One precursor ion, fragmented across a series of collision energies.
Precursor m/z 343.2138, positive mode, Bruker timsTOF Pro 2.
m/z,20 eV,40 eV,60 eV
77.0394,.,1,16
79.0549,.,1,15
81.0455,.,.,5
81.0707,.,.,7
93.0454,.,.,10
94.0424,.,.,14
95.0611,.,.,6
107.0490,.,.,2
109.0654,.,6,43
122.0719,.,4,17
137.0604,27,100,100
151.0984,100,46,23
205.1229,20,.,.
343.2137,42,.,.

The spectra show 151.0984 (C7H11N4+) as the strongest signal at low energy, with 137.0604 (C8H9O2+) taking its place at high energy.
{"adduct": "[M+H]+", "fragments": "205.1229 C13H17O2+, 151.0984 C7H11N4+, 137.0604 C8H9O2+, 122.0719 C6H8N3+, 109.0654 C7H9O+, 79.0549 C6H7+, 77.0394 C6H5+", "formula": "C19H26N4O2", "smiles": "COc1ccc(CNc2nccc(N(C)C)n2)c(OC2CCCC2)c1"}
